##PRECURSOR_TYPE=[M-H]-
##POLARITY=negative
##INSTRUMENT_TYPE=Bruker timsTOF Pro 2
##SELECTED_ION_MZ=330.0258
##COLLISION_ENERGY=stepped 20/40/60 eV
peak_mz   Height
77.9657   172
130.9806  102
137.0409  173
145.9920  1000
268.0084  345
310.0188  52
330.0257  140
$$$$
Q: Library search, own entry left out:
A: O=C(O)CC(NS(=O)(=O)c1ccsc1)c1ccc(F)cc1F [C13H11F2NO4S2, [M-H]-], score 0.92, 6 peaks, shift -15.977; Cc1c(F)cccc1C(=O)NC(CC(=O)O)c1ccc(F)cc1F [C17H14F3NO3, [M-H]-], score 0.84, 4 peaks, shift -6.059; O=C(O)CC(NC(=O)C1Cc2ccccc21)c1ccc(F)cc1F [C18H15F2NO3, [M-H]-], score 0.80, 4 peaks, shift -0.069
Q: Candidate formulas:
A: C13H11F2NO5S (+1.4 ppm), C9H10F4N3O4P (-4.3 ppm), C8H15ClF4NO4P (-9.8 ppm); 88 CHNOPSFCl formulas within 10 ppm
Q: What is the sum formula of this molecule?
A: C13H11F2NO5S
Q: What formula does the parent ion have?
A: C13H10F2NO5S-
Q: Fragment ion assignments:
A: 310.0188 C13H9FNO5S-, 145.9920 C4H4NO3S-, 137.0409 C8H6FO-, 130.9806 C4H3O3S-, 77.9657 NO2S-
Q: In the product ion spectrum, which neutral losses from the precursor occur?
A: FH (hydrogen fluoride) to 310.0188
Q: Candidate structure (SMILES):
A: c1cc(F)cc(F)c1C(CC(=O)O)NS(=O)(=O)c1ccoc1
Q: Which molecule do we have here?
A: (3S)-3-(2,4-difluorophenyl)-3-(furan-3-sulfonamido)propanoic acid
